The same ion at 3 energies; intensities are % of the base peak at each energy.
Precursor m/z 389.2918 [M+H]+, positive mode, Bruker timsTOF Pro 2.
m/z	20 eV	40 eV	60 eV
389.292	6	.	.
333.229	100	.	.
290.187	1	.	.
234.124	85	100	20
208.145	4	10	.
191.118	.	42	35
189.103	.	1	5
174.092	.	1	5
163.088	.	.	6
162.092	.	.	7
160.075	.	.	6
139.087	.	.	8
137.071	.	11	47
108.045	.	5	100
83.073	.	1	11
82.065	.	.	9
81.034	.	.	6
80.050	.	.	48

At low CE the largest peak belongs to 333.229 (C18H29N4O2+); by high CE, 108.045 (C6H6NO+) is largest.
1. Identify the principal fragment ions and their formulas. 333.229 C18H29N4O2+, 234.124 C12H16N3O2+, 208.145 C11H18N3O+, 191.118 C11H15N2O+, 137.071 C7H9N2O+, 108.045 C6H6NO+, 83.073 C5H9N+, 80.050 C5H6N+
2. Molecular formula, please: C22H36N4O2
3. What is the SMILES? CC(C)(C)Oc1cccc(CN2CCC(NC(=O)NC3CCCCC3)CC2)n1
